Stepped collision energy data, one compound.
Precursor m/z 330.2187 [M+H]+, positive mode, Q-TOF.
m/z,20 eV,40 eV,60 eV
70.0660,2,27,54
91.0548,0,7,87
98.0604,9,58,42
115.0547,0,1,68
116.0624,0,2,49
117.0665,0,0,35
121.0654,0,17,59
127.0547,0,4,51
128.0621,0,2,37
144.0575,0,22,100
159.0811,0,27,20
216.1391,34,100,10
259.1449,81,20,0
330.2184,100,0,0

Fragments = 259.1449 C15H19N2O2+; 216.1391 C14H18NO+; 159.0811 C11H11O+; 128.0621 C10H8+; 127.0547 C10H7+; 121.0654 C8H9O+; 116.0624 C9H8+; 115.0547 C9H7+
Formula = C19H27N3O2
Smiles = C=CCN(C)C(=O)NC1CCN(C2CC2)C1c1cccc(OC)c1
